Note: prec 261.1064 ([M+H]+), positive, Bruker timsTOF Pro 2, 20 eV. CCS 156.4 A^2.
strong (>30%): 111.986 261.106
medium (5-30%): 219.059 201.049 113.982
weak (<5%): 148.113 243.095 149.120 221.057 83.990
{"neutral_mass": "260.0983", "formula": "C14H16N2OS", "fragments": "243.095 C14H15N2S+, 219.059 C11H11N2OS+, 201.049 C11H9N2S+, 148.113 C10H14N+, 111.986 C4H2NOS+", "neutral_losses": "H2O (water) to 243.095, C3H6 (propene) to 219.059", "rdbe": "8", "smiles": "CC(C)c1ccc(N(C)C(=O)c2cscn2)cc1", "name": "N-methyl-N-[4-(propan-2-yl)phenyl]-1,3-thiazole-4-carboxamide"}
